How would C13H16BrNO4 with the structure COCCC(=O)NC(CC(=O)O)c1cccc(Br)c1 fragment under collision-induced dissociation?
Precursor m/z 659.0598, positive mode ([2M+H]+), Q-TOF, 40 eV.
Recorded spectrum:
#Peak m/z	rel. int.
208.9601	29
270.0136	59
279.9994	8
312.0237	27
330.0319	100
Collision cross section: 235.0
